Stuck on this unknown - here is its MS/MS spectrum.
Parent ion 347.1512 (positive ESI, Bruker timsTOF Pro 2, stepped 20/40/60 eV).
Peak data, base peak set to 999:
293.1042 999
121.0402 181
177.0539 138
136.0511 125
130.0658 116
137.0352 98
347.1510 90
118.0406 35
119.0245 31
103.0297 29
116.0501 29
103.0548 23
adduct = [M+H]+
precursor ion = C20H19N4O2+
fragments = 293.1042 C16H13N4O2+; 177.0539 C8H7N3O2+; 136.0511 C6H6N3O+; 130.0658 C9H8N+; 118.0406 C6H4N3+
formula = C20H18N4O2
smiles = N#Cc1ccc(CCc2nc(-c3ccc(OCC4CC4)nc3)no2)cc1
